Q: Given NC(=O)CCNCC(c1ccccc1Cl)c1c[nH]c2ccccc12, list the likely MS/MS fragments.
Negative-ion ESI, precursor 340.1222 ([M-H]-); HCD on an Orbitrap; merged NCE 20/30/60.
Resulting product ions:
INTENSE (> 30 %): 239.050 240.058 254.037 340.121 | MODERATE (5–30 %): 132.045 204.081 226.042 252.058
